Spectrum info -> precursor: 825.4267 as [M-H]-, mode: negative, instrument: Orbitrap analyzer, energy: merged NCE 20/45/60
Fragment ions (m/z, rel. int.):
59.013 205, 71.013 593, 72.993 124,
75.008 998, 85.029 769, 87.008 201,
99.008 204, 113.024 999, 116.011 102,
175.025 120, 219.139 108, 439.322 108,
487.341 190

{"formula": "C42H66O16", "smiles": "CC1(C)CCC2(C(=O)OC3OC(CO)C(O)C(O)C3O)CCC3(C)C(=CCC4C5(C)CCC(OC6OC(C(=O)O)C(O)C(O)C6O)C(CO)(CO)C5CCC43C)C2C1"}
